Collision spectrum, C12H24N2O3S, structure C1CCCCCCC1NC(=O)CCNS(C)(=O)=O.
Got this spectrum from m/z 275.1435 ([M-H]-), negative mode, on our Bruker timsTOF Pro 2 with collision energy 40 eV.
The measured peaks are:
| ProductMz | abundance |
| :-: | :-: |
| 78.972 | 7 |
| 78.986 | 11 |
| 93.996 | 91 |
| 168.138 | 100 |
| 233.134 | 6 |
| 239.100 | 9 |
| 275.143 | 5 |
Ion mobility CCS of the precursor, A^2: 177.1
